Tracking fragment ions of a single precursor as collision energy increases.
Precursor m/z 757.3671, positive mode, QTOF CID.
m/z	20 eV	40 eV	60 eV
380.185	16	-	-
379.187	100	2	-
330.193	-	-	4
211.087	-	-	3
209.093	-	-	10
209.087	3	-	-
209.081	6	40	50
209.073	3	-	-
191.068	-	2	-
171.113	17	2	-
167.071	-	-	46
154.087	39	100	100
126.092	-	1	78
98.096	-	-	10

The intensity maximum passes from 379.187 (C19H27N2O6+) at low energy to 154.087 (C8H12NO2+) at high energy.
So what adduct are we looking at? [2M+H]+. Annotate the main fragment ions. 379.187 C19H27N2O6+, 209.081 C11H13O4+, 171.113 C8H15N2O2+, 167.071 C9H11O3+, 154.087 C8H12NO2+, 126.092 C7H12NO+. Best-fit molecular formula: C19H26N2O6. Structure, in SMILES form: C(=O)(O)CC(NC(=O)CN1CCCCCC1=O)c1ccc(OC)c(OC)c1. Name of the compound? 3-(3,4-dimethoxyphenyl)-3-[2-(2-oxoazepan-1-yl)acetamido]propanoic acid.
